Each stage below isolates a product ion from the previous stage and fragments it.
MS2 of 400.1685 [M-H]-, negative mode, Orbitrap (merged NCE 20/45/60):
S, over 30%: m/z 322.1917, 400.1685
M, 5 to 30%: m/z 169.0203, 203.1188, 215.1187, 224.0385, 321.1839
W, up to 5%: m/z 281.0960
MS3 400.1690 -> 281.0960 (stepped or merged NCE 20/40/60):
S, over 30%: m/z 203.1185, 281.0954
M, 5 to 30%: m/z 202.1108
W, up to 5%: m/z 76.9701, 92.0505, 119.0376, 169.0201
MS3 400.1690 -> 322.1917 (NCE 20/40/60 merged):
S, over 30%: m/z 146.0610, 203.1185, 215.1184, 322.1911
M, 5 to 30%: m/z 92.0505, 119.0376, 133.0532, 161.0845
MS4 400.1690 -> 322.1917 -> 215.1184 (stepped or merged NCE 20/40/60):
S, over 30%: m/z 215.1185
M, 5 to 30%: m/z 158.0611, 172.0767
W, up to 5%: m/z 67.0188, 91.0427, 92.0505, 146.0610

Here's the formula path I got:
C21H26N3O3S- -(C8H9N)-> C13H17N2O3S-
C21H26N3O3S- -(CH2O2S)-> C20H24N3O- -(C7H9N)-> C13H15N2O-
FORMULA	C21H27N3O3S
CLASS	Organic oxygen compounds > Organooxygen compounds > Carbonyl compounds
SMILES	Cc1cccc(CCN2CCC(C(=O)c3ccc(NS(C)(=O)=O)cc3)CC2)n1
